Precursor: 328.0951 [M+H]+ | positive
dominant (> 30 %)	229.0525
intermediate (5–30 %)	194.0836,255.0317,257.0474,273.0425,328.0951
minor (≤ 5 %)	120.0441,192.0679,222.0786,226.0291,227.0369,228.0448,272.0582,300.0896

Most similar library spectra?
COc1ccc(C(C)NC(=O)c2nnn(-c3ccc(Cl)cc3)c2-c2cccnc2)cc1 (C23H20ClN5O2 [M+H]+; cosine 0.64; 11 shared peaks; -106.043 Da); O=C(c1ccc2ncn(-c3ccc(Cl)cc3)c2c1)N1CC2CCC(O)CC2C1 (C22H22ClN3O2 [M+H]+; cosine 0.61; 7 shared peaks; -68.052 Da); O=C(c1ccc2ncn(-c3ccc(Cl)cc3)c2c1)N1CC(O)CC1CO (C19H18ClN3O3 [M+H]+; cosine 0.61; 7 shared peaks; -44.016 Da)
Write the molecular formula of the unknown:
C16H14ClN5O
Molecular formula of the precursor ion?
C16H15ClN5O+
2D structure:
c1(Cl)cccc(-n2nnc(C(=O)NCC)c2-c2cccnc2)c1
Compound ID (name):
1-(3-CHLOROPHENYL)-N-ETHYL-5-(PYRIDIN-3-YL)-1H-1,2,3-TRIAZOLE-4-CARBOXAMIDE
MS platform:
Orbitrap ID-X
Collision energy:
NCE 30
